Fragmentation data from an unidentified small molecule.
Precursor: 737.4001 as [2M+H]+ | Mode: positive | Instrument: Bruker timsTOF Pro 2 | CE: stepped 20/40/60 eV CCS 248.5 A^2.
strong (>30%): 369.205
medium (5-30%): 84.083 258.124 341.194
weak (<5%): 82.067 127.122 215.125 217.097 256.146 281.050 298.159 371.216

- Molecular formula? C19H24N6O2
- Structure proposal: Cc1c(C(=O)Nc2ccc3c(c2)CCCC(=O)N3)nnn1C1CCNCC1
